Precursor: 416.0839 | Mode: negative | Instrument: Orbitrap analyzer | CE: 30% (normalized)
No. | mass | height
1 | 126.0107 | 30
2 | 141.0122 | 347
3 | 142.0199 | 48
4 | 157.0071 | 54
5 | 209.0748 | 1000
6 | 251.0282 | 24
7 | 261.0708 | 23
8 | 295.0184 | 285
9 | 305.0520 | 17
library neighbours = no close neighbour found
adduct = [M-H]-
candidate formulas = C20H20ClN3O3S (-0.5 ppm), C16H21FN3O5PS (-2.8 ppm), C14H20F4N3O3PS (+3.0 ppm); 115 CHNOPSFCl formulas within 5 ppm
formula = C20H20ClN3O3S
precursor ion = C20H19ClN3O3S-
fragments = 209.0748 C10H13N2OS-, 141.0122 C5H5N2OS-
smiles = c1cc(N2C(=O)CC(N(Cc3ccc(OC)cc3)C(=S)NC)C2=O)ccc1Cl
